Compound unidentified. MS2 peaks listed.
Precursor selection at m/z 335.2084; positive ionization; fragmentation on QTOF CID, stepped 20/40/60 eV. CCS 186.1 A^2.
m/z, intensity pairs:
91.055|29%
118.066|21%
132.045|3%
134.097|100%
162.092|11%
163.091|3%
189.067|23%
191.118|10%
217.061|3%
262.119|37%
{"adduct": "[M+H]+", "neutral_mass": "334.2005", "precursor_ion": "C17H27N4O3+", "fragments": "262.119 C13H16N3O3+; 191.118 C11H15N2O+; 189.067 C10H9N2O2+; 162.092 C10H12NO+; 134.097 C9H12N+; 118.066 C8H8N+; 91.055 C7H7+", "diagnostic_ions": "91.055 = benzyl/tropylium", "formula": "C17H26N4O3", "rdbe": "7", "groups": "amide; secondary amine; urea; benzene ring", "smiles": "CC(C)CNC(=O)NC(=O)CNC(C(=O)N(C)C)c1ccccc1"}
